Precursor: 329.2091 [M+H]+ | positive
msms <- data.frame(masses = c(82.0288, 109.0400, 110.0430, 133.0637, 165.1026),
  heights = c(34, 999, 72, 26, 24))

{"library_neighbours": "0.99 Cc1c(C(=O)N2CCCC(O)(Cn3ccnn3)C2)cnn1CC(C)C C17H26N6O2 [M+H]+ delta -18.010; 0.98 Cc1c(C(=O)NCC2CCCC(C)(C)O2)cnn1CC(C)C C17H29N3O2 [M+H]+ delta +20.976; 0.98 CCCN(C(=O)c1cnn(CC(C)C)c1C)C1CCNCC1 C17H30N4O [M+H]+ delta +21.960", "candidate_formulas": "C17H24N6O (+2.0 ppm), C16H29ClN4O (-3.6 ppm), C9H28N8O3S (+4.0 ppm); 25 CHNOPSFCl formulas within 10 ppm", "formula": "C17H24N6O", "fragments": "109.0400 C5H5N2O+, 82.0288 C4H4NO+", "groups": "amide, pyrrolidine, pyrazole", "smiles": "Cc1c(C(=O)N2CCCC2c2ccc(N)nn2)cnn1CC(C)C", "name": "6-{1-[5-methyl-1-(2-methylpropyl)-1H-pyrazole-4-carbonyl]pyrrolidin-2-yl}pyridazin-3-amine", "instrument": "Bruker timsTOF Pro 2", "collision_energy": "60 eV", "ccs": "184.6"}
